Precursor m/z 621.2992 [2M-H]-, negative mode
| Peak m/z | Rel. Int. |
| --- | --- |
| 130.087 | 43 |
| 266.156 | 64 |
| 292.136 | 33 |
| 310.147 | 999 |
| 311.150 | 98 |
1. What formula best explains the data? C16H22FNO4
2. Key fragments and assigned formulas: 292.136 C16H19FNO3-; 266.156 C15H21FNO2-; 130.087 C6H12NO2-
3. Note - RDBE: 6
4. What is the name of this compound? 4-[3-(3-fluoro-4-methoxyphenyl)propanamido]-4-methylpentanoic acid
5. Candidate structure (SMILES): COc1ccc(CCC(=O)NC(C)(C)CCC(=O)O)cc1F
6. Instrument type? Bruker timsTOF Pro 2
7. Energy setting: 40 eV
8. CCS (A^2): 238.7
